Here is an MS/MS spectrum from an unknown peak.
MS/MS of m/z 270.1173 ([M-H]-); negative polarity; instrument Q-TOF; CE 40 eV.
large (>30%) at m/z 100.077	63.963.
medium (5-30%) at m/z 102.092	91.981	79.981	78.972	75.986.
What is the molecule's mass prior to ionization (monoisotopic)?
271.1242
Deduce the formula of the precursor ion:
C13H20NO3S-
Peak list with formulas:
102.092 C5H12NO-; 100.077 C5H10NO-; 63.963 O2S-
Which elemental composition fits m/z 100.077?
C5H10NO-
Which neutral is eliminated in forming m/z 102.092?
C8H8O2S
Proposed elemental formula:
C13H21NO3S
Number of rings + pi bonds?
4
Q: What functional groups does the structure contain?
alcohol; sulfonamide; benzene ring
What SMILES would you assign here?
c1ccc(C)c(CS(=O)(=O)NCC(O)CCC)c1
Identified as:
N-(2-hydroxypentyl)-1-(2-methylphenyl)methanesulfonamide
